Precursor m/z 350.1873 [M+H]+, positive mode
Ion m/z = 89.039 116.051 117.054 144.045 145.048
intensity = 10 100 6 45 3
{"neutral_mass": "349.1790", "candidate_formulas": "C21H23N3O2 (+2.9 ppm), C11H21F2N9O2 (+4.0 ppm), C16H29FNO4P (-5.2 ppm); 38 CHNOPSFCl formulas within 10 ppm", "formula": "C21H23N3O2", "fragments": "144.045 C9H6NO+; 116.051 C8H6N+; 89.039 C7H5+", "smiles": "COc1cccc(NC2CCN(C(=O)c3ccc4cc[nH]c4c3)CC2)c1", "instrument": "Bruker timsTOF Pro 2", "collision_energy": "60 eV", "ccs": "189.5"}
